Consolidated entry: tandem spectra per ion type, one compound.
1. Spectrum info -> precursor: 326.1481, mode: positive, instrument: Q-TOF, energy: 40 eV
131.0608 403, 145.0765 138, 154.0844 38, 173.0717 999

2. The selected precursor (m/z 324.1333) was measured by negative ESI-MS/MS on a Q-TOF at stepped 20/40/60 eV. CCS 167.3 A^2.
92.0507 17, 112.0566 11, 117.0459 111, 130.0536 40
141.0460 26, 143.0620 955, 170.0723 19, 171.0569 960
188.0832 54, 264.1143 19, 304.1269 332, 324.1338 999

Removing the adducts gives 325.1408 from 326.1481 as [M+H]+; 325.1406 from 324.1333 as [M-H]-.
{"formula": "C16H18F3N3O", "fragments": "from the [M+H]+ precursor, 173.0717 C10H9N2O+; 154.0844 C6H11F3N+; 145.0765 C9H9N2+; 131.0608 C8H7N2+", "smiles": "O=C(CCc1nc2ccccc2[nH]1)N1CCCC(C(F)(F)F)C1"}
